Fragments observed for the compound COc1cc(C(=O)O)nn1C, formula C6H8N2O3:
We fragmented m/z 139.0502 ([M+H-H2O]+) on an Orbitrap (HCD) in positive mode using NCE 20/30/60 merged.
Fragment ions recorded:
  peak_mz  Int. (%)       ion
  42.0336        15
  53.0131        27
  81.0444        15   C4H5N2+
  86.0032        26
  96.0315        26  C4H4N2O+
 124.0265        57 C5H4N2O2+
 139.0500       100 C6H7N2O2+
